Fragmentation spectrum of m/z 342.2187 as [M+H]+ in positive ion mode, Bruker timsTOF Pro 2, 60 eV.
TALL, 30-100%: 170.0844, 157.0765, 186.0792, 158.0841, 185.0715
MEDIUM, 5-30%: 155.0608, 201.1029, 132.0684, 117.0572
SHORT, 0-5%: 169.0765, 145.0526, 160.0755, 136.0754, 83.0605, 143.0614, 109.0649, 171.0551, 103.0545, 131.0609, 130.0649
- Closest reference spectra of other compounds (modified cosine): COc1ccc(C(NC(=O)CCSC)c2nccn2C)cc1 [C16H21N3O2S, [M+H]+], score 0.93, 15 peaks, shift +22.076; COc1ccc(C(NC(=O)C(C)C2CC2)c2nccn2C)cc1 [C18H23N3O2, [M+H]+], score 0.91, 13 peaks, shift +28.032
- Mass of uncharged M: 341.2103
- Candidate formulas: C14H33Cl2N5 (+0.4 ppm), C19H32ClNO2 (-2.1 ppm), C20H27N3O2 (+3.2 ppm), C12H32ClN7S (-4.2 ppm), C10H25F2N9O2 (+4.4 ppm); 27 CHNOPSFCl formulas within 10 ppm
- Composition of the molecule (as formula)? C20H27N3O2
- Best-matching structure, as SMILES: COc1ccc(C(NC(=O)C2CCCCCC2)c2nccn2C)cc1
